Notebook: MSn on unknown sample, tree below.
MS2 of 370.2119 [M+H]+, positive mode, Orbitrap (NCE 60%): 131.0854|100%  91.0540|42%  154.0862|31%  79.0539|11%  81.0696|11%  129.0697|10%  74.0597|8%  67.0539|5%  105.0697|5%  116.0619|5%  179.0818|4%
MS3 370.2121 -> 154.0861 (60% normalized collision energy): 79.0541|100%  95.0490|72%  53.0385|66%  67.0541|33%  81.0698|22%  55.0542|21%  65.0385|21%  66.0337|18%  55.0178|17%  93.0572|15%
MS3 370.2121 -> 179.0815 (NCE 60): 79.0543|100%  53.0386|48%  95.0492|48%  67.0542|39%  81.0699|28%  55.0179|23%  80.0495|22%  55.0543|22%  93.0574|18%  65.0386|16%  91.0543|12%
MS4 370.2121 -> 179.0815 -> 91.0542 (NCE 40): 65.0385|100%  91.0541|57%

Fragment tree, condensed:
C21H28N3O3+ -(C13H16N2O)-> C8H12NO2+
C21H28N3O3+ -(C12H17NO)-> C9H11N2O2+ -(C2H4N2O2)-> C7H7+
- Which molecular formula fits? C21H27N3O3
- Predicted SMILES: O=C(NCc1noc2c1CCCC2)N1CCOC(CCc2ccccc2)C1
